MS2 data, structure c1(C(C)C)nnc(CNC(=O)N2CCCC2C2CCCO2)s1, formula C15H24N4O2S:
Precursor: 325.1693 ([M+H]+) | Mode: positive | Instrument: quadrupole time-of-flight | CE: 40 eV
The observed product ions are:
m/z,Relative intensity,annotation
70.065,10,C4H8N+
77.039,10,C6H5+
79.054,26,C6H7+
82.066,12,C5H8N+
95.086,7,C7H11+
96.082,13,C6H10N+
97.065,8,C6H9O+
111.081,7,C7H11O+
113.042,17,
123.081,13,C8H11O+
124.112,25,C8H14N+
140.107,97,C8H14NO+
141.048,19,C6H9N2S+
142.123,100,C8H16NO+
168.102,8,C9H14NO2+
184.055,34,C7H10N3OS+
Ion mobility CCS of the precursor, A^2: 177.4
